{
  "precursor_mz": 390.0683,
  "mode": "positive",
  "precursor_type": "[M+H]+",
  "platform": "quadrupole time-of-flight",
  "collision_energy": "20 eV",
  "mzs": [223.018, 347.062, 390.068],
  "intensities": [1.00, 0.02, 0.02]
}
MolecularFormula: C18H16ClN3O3S. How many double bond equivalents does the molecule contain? 12. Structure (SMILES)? CS(=O)(=O)c1nc(C(=O)NC2(c3cccc(Cl)c3)CC2)c2ccccn12.
